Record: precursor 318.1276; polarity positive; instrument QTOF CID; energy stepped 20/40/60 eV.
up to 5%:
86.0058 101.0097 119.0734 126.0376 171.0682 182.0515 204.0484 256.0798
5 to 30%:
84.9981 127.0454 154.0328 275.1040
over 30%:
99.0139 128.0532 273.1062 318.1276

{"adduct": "[M+H]+", "formula": "C16H19N3O2S", "fragments": "273.1062 C15H17N2OS+; 256.0798 C15H14NOS+; 154.0328 C7H8NOS+; 128.0532 C6H10NS+; 127.0454 C6H9NS+; 126.0376 C6H8NS+; 99.0139 C4H5NS+; 84.9981 C3H3NS+", "neutral_losses": "CH3NO (formamide (or NH3 + CO)) to 273.1062", "smiles": "CCCc1ncc(C(=O)NC(Cc2ccccc2)C(N)=O)s1"}
